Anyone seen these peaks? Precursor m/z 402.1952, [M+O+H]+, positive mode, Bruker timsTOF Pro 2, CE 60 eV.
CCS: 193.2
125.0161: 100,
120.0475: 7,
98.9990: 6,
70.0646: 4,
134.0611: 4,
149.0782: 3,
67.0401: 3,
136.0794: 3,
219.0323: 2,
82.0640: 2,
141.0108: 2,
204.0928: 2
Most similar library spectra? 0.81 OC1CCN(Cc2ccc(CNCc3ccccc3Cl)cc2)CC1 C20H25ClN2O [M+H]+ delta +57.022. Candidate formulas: C19H29ClFN3O2 (-0.6 ppm), C22H28ClN3O (+2.4 ppm), C17H33F2NO2S2 (+2.4 ppm); 58 CHNOPSFCl formulas within 10 ppm. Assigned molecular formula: C22H28ClN3O. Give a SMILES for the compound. Clc1ccc(CN2CCC(NC3CCCOC3c3ccncc3)CC2)cc1. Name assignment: 1-[(4-chlorophenyl)methyl]-N-[(2R,3S)-2-(pyridin-4-yl)oxan-3-yl]piperidin-4-amine.
